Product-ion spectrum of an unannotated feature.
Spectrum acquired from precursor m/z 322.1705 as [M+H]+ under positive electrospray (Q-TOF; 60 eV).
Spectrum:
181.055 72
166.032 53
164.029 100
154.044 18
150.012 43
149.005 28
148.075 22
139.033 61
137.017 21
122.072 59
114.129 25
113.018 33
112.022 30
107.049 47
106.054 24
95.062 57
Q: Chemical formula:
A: C15H23N5OS
Q: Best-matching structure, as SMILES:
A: CNC(CC(C)(C)C)C(=O)Nc1nc(-c2cnn(C)c2)cs1
Q: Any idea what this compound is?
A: 4,4-dimethyl-N-[4-(1-methyl-1H-pyrazol-4-yl)-1,3-thiazol-2-yl]-2-(methylamino)pentanamide
